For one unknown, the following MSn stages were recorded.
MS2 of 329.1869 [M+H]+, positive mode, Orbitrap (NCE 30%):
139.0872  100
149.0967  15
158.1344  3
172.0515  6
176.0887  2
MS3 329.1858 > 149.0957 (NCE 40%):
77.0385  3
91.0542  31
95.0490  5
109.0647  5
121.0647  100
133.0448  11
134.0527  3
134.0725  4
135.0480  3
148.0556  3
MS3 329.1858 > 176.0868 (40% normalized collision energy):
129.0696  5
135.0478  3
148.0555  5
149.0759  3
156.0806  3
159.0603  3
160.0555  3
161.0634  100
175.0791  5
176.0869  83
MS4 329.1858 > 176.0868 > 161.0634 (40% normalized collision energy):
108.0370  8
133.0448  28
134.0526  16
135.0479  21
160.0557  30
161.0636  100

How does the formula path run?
C19H25N2O3+ -(C9H12N2O2)-> C10H13O+
1. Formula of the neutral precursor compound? C19H24N2O3
2. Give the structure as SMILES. CCC(CC(=O)Nc1c(C)ccn(C)c1=O)c1ccc(OC)cc1
